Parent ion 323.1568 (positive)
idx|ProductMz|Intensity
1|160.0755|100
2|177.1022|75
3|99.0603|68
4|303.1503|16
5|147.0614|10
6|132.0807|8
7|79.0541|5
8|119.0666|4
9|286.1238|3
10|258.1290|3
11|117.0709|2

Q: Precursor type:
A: [M+H]+
Q: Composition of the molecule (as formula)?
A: C17H20F2N2O2
Q: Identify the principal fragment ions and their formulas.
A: 177.1022 C10H13N2O+, 160.0755 C10H10NO+, 99.0603 C6H8F+
Q: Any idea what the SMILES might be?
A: NC(=O)C1Cc2ccccc2N(C(=O)C2CCCC(F)(F)C2)C1
Q: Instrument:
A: Orbitrap ID-X
Q: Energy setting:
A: 30% (normalized)
